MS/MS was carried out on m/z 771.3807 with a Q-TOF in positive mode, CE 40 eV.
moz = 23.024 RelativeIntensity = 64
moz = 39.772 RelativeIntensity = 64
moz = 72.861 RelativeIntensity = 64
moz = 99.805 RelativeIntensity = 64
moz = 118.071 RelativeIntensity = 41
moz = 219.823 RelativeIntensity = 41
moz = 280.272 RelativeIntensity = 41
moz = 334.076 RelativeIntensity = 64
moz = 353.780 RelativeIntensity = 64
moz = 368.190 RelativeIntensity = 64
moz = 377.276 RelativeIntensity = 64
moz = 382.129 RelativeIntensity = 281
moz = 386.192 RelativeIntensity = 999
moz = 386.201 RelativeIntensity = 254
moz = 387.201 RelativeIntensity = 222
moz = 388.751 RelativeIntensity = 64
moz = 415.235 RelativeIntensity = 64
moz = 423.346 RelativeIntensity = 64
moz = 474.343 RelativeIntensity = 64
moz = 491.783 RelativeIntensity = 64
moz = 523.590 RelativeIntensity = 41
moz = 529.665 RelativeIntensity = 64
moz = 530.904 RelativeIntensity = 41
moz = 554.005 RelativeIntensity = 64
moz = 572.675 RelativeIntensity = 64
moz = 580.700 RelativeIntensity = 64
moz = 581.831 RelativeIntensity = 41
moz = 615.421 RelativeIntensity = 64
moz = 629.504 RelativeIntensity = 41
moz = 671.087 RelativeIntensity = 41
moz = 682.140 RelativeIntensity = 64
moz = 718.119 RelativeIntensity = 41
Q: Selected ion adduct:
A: [2M+H]+
Q: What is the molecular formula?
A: C20H26F3NO3
Q: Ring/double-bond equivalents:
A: 7
